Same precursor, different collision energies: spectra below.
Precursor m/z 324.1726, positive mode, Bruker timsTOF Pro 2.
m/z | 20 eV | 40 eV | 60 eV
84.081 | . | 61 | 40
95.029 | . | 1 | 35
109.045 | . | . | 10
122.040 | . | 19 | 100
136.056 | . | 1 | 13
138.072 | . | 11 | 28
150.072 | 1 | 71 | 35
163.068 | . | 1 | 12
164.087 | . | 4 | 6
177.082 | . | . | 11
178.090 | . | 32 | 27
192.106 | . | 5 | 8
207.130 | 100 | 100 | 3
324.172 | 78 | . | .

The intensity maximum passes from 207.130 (C12H16FN2+) at low energy to 122.040 (C7H5FN+) at high energy.
1. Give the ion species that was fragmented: [M+H]+
2. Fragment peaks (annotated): 207.130 C12H16FN2+; 178.090 C10H11FN2+; 177.082 C10H10FN2+; 163.068 C9H8FN2+; 150.072 C9H9FN+; 138.072 C8H9FN+; 136.056 C8H7FN+; 122.040 C7H5FN+
3. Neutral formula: C16H22FN3O3
4. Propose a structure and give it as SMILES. CC(NC(=O)C(C)N1CCN(c2ccc(F)cc2)CC1)C(=O)O
